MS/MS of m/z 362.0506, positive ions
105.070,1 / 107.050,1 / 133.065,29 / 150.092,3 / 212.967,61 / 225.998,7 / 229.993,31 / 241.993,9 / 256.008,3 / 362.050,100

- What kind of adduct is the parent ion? [M+H]+
- Write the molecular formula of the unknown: C16H16BrN3O2
- Annotated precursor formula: C16H17BrN3O2+
- Canonical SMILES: O=C(NCC1Cc2ccccc2O1)c1[nH]nc(C2CC2)c1Br
- Instrument: Bruker timsTOF Pro 2
- Collision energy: 20 eV
- Collision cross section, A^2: 172.9
